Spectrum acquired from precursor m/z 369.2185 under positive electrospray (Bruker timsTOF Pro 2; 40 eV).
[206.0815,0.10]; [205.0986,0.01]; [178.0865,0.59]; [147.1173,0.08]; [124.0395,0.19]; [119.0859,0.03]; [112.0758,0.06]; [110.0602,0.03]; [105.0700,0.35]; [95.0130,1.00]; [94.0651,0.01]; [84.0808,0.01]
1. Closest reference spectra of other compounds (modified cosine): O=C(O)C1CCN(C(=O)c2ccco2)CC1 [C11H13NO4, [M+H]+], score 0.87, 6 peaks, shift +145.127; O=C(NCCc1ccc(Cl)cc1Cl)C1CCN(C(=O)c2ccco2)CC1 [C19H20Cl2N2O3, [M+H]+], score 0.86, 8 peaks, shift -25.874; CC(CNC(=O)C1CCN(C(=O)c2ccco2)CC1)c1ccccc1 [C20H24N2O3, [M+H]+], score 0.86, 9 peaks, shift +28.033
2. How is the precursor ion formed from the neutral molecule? [M+H]+
3. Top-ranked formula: C22H28N2O3
4. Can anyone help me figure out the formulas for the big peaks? 206.0815 C11H12NO3+, 178.0865 C10H12NO2+, 147.1173 C11H15+, 124.0395 C6H6NO2+, 119.0859 C9H11+, 112.0758 C6H10NO+, 95.0130 C5H3O2+
5. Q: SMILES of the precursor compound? Cc1cccc(C(C)(C)CNC(=O)C2CCN(C(=O)c3ccco3)CC2)c1
